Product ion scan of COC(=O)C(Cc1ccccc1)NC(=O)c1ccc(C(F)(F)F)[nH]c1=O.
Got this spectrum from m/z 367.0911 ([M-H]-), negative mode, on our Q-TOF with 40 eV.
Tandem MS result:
```
116.051:86
133.014:99
161.010:284
162.017:166
175.026:162
189.004:113
200.020:1000
217.024:267
264.064:63
276.037:189
```
